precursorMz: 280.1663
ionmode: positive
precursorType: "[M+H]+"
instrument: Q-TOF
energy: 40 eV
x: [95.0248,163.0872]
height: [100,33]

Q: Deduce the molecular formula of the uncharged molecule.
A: C14H21N3O3
Q: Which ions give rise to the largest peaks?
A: 163.0872 C9H11N2O+; 95.0248 C4H3N2O+
Q: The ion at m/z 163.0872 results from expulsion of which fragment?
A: C5H11NO2
Q: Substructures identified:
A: carboxylic acid; amide; pyrazole
Q: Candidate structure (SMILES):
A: CCN(CCC(=O)O)C(=O)c1ccn(C2CCCC2)n1
